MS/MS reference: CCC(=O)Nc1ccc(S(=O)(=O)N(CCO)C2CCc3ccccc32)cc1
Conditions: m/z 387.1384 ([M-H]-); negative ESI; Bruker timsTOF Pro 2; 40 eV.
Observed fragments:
tall (> 30 %): 147.069
medium (5–30 %): 134.025, 163.064, 211.031, 212.039, 239.050, 241.029, 387.141
Ion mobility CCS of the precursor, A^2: 194.2
